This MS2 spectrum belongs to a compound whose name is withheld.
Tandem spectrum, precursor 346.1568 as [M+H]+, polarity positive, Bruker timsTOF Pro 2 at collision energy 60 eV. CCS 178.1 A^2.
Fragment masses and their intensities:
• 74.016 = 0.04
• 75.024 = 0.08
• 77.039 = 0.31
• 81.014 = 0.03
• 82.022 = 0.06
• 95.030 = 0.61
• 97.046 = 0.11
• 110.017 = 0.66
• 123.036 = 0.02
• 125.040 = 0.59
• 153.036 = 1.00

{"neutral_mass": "345.1489", "fragments": "153.036 C8H6FO2+, 125.040 C7H6FO+, 97.046 C6H6F+, 95.030 C6H4F+, 82.022 C5H3F+", "formula": "C18H20FN3O3", "smiles": "COc1cccc(C(=O)N2CC3CCCC3(c3nnc(C)o3)C2)c1F"}
